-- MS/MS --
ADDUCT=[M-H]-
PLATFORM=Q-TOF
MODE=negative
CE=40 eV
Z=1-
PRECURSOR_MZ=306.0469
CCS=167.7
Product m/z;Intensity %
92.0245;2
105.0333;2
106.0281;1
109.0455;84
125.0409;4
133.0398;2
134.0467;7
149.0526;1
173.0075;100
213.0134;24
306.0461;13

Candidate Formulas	C13H16Cl2FNO2 (-0.1 ppm), C12H10FN5O2S (+0.8 ppm), C15H15ClNO2P (+4.2 ppm), C7H16F2N3O4PS (-8.3 ppm); 60 CHNOPSFCl formulas within 10 ppm
Formula	C12H10FN5O2S
Precursor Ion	C12H9FN5O2S-
Rdbe	10
Smiles	Cc1cc(S(=O)(=O)Nc2nc3ncccn3n2)ccc1F
